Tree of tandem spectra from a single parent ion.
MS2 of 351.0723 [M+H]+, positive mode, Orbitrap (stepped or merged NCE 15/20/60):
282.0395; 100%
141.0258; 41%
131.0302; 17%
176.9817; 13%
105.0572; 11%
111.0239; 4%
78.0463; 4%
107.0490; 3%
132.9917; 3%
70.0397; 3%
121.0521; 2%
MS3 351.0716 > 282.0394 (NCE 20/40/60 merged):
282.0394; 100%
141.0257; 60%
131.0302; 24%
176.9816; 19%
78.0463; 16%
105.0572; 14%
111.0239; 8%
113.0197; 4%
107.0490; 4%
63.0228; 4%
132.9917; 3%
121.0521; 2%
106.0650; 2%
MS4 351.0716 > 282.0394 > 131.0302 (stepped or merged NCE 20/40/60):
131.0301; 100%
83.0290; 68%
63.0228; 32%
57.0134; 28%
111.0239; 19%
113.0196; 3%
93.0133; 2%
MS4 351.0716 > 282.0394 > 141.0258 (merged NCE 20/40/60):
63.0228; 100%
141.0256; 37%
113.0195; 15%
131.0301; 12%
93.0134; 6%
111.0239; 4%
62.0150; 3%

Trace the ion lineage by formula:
C15H13F2N4O2S+ -(C2H3N3)-> C13H10F2NO2S+
formula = C15H12F2N4O2S
smiles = O=S(=O)(Nc1ccc(Cn2cncn2)cc1)c1cc(F)cc(F)c1
name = 3,5-DIFLUORO-N-{4-[(1H-1,2,4-TRIAZOL-1-YL)METHYL]PHENYL}BENZENE-1-SULFONAMIDE
